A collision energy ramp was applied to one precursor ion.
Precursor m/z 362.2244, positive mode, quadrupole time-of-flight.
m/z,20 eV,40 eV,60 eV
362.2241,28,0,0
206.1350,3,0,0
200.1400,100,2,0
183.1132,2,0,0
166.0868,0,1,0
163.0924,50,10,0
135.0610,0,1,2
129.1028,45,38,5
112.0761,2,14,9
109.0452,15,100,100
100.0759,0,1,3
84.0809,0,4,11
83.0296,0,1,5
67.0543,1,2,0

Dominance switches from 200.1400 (C9H18N3O2+) to 109.0452 (C7H6F+) across the collision energy range.
Q: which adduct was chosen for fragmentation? [M+H]+. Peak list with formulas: 200.1400 C9H18N3O2+, 163.0924 C11H12F+, 129.1028 C6H13N2O+, 112.0761 C6H10NO+, 109.0452 C7H6F+, 84.0809 C5H10N+. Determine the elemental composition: C20H28FN3O2. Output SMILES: CC(NC(c1ccc(F)cc1)C1CCC1)C(=O)N1CCCC(C(N)=O)C1. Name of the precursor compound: 1-(2-{[cyclobutyl(4-fluorophenyl)methyl]amino}propanoyl)piperidine-3-carboxamide.
